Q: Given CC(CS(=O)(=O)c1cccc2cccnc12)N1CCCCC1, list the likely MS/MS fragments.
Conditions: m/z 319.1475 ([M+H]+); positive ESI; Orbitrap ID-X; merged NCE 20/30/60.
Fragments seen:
112.1120 100
128.0498 5
178.0321 3
180.9840 3
205.0430 9
206.0270 3
208.0430 2
224.0376 9
234.0587 25
319.1476 12
